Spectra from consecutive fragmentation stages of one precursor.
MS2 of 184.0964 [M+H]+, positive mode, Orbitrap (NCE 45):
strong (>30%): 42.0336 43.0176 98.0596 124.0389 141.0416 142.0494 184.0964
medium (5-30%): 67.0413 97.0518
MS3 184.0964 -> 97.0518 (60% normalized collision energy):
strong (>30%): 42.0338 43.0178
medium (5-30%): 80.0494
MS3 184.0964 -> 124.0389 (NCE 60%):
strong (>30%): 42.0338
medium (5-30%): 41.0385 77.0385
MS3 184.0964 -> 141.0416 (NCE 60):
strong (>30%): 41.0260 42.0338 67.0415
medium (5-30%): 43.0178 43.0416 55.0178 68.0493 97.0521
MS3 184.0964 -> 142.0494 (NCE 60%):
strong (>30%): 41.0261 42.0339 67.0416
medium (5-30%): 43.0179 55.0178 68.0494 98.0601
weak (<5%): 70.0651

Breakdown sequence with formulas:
C9H14NO3+ -(C4H7O2)-> C5H7NO+
C9H14NO3+ -(C3H8O)-> C6H6NO2+
C9H14NO3+ -(C3H7)-> C6H7NO3+
C9H14NO3+ -(C3H6)-> C6H8NO3+
Q: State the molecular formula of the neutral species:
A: C9H13NO3
Q: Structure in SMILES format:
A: Cc1nc(CC(C)C)oc1C(=O)O
